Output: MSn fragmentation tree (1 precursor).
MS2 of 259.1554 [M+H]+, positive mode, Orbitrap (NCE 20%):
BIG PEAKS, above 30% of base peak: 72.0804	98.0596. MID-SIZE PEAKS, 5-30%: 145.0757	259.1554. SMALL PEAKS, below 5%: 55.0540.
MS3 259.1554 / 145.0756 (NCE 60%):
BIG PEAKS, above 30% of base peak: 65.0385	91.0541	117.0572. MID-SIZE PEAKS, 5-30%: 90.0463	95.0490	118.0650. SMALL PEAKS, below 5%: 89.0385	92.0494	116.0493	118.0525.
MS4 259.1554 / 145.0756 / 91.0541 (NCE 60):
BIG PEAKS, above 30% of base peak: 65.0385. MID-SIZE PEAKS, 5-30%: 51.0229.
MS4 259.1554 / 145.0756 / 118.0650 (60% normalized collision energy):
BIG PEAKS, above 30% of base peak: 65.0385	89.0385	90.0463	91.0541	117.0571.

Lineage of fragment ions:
C14H19N4O+, minus C5H10N2O gives C9H9N2+, minus C2H2N2 gives C7H7+
C14H19N4O+, minus C5H10N2O gives C9H9N2+, minus CHN gives C8H8N+
Formula: C14H18N4O
Smiles: O=C(NCCc1ccc2cn[nH]c2c1)N1CCCC1
